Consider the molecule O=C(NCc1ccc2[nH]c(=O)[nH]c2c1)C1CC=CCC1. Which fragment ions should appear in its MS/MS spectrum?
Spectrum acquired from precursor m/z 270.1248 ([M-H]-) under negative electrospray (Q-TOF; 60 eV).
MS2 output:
# m/z	intensidade	atribuição
90.0322	59
117.0468	1000	C7H5N2-
133.0400	54	C7H5N2O-
134.0506	42	C7H6N2O-
145.0408	314	C8H5N2O-
